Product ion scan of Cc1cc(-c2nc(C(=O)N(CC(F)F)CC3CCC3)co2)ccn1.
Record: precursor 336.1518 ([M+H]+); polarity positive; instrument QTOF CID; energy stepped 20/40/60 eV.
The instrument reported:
ABUNDANT: m/z 336.154
LESS ABUNDANT: m/z 93.058 119.061 160.070 216.078 268.091 308.122
LOW ABUNDANCE: m/z 147.056
